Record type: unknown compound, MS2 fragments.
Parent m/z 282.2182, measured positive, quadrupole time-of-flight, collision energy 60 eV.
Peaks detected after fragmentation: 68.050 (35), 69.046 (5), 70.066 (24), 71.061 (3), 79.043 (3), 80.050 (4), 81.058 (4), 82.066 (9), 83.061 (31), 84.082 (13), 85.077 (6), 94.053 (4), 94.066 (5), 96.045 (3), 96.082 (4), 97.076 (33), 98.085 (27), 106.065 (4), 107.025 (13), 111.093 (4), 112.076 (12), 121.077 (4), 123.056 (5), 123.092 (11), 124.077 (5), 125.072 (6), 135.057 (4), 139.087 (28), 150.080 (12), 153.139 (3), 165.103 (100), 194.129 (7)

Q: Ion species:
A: [M+H]+
Q: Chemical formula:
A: C15H27N3O2
Q: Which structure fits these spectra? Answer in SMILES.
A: CC(C)(C#N)C(=O)N1CCN(CC(O)C(C)(C)C)CC1
